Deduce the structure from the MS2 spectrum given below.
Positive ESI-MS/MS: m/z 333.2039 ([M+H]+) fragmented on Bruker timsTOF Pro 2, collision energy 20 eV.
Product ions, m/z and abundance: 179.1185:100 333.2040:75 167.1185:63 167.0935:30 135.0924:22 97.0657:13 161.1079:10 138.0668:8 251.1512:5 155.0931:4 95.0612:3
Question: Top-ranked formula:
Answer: C16H24N6O2
Question: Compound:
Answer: 1-ethyl-4-methyl-N-{[(2R,3S)-2-(1-methyl-1H-pyrazol-4-yl)oxan-3-yl]methyl}-1H-1,2,3-triazole-5-carboxamide
Question: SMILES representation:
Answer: c1(C)nnn(CC)c1C(=O)NCC1CCCOC1c1cnn(C)c1
